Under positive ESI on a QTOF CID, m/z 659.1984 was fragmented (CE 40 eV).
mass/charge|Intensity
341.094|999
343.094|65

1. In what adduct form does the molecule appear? [2M+Na]+
2. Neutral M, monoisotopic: 318.1038
3. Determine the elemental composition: C16H18N2O3S
